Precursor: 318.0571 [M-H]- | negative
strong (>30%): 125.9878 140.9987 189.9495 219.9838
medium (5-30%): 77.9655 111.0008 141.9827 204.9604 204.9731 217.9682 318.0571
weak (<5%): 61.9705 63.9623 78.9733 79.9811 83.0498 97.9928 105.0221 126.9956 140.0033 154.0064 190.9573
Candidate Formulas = C13H18ClNO4S (-0.4 ppm), C10H12F2N5O3P (-0.6 ppm), C12H16ClFN3O2P (-2.8 ppm); 38 CHNOPSFCl formulas within 5 ppm
Formula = C13H18ClNO4S
Smiles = COc1ccc(S(=O)(=O)NCCC(O)C2CC2)cc1Cl
Instrument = Orbitrap ID-X, MSn scans merged into one pseudo-MS2
Collision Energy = stepped or merged NCE 20/40/45/60
